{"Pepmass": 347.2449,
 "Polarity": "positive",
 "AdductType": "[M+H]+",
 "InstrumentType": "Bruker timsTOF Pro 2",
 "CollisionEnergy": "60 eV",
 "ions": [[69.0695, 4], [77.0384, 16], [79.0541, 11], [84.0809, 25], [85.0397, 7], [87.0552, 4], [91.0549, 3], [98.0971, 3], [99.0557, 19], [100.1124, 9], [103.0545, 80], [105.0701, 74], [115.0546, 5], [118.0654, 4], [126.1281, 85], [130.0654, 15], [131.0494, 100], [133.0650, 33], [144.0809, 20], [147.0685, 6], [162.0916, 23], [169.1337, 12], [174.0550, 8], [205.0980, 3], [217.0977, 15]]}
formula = C19H30N4O2
groups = amide, tertiary amine, urea, benzene ring, piperidine
smiles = CNC(=O)c1cccc(CCNC(=O)NCCN2CCC(C)CC2)c1
